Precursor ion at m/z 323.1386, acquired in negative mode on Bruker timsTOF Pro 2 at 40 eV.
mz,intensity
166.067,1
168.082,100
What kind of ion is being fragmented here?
[M-H]-
Candidate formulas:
C13H21N6O2P (-1.5 ppm), C7H20F4N8S (-2.8 ppm), C17H19F3N2O (+2.9 ppm), C19H20N2O3 (-4.7 ppm), C10H22FN6O3P (-5.0 ppm); 41 CHNOPSFCl formulas within 10 ppm
Formula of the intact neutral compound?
C19H20N2O3
2D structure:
O=C(O)C1CCCN(C(=O)c2cc(C3CC3)nc3ccccc23)C1
